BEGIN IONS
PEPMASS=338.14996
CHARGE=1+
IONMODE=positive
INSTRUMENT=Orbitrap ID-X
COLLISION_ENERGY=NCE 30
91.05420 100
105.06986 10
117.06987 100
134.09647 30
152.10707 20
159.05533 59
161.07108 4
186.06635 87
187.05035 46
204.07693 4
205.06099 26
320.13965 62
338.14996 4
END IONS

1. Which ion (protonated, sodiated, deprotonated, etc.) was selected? [M+H]+
2. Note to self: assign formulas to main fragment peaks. 320.13965 C19H18N3O2+; 187.05035 C10H7N2O2+; 186.06635 C10H8N3O+; 159.05533 C9H7N2O+; 152.10707 C9H14NO+; 134.09647 C9H12N+; 117.06987 C9H9+; 91.05420 C7H7+
3. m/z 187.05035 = C10H7N2O2+
4. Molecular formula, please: C19H19N3O3
5. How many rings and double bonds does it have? 12
6. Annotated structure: O=C(Cc1n[nH]c(=O)c2ccccc12)NC(CO)Cc1ccccc1
